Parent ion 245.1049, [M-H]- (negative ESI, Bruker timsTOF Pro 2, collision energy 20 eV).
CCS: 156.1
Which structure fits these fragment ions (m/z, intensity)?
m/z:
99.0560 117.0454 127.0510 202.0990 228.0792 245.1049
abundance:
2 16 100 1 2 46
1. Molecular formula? C12H14N4O2
2. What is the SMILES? CCC(NC(=O)c1cnc2ccccn12)C(N)=O
